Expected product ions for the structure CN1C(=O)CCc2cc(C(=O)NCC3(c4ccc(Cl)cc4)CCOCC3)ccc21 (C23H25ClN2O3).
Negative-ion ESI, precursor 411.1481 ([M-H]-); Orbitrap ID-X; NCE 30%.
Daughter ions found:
|Mass|I(rel)|
|:-:|:-:|
|195.058|100|
|193.043|91|
|411.151|36|
|159.081|9|
|165.048|9|
|126.995|7|
|179.028|6|
|206.973|5|
